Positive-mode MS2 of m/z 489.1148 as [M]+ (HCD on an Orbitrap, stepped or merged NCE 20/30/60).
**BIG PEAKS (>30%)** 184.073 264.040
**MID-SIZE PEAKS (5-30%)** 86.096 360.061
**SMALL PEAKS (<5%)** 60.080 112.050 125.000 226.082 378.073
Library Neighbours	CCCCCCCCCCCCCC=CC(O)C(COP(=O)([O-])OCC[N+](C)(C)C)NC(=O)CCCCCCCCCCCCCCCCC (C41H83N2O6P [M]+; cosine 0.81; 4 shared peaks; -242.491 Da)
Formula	C14H27N4O11P2+
Class	Nucleosides, nucleotides, and analogues > Pyrimidine nucleotides > Pyrimidine ribonucleotides
Smiles	C[N+](C)(C)CCOP(=O)(O)OP(=O)(O)OCC1OC(n2ccc(N)nc2=O)C(O)C1O
Name	CDP-choline
Reported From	Homo sapiens, Caenorhabditis elegans
